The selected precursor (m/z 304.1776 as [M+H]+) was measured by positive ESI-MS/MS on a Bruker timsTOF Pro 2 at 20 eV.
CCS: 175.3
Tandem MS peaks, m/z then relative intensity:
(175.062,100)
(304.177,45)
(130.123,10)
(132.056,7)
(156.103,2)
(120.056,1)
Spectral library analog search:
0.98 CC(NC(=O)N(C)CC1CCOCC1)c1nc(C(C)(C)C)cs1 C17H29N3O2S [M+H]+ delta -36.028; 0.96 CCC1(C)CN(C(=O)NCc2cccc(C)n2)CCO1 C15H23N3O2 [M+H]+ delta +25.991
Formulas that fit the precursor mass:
C15H21N5O2 (+2.6 ppm), C15H29NOS2 (+4.2 ppm), C10H19F2N9 (-9.3 ppm); 14 CHNOPSFCl formulas within 10 ppm
Elemental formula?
C15H21N5O2
Elemental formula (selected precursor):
C15H22N5O2+
Which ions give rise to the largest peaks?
175.062 C8H7N4O+, 132.056 C7H6N3+, 130.123 C7H16NO+
Neutral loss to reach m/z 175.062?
C7H15NO
Which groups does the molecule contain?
urea, pyridine, morpholine
Please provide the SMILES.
CCC1(C)CN(C(=O)NCc2nnc3ccccn23)CCO1
